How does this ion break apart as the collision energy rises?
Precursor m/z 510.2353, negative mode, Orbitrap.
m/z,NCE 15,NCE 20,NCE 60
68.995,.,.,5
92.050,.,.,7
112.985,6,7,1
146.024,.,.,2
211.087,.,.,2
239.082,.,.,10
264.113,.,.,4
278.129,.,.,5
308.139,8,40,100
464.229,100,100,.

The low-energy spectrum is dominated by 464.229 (C25H30N5O4-), the high-energy spectrum by 308.139 (C18H18N3O2-).
{"adduct": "[M+HCOO]-", "fragments": "464.229 C25H30N5O4-; 308.139 C18H18N3O2-", "formula": "C25H31N5O4", "smiles": "O=C(NCCN1CCOCC1)Nc1ccc(C(=O)C=Cc2cccc(N3CCOCC3)n2)cc1"}
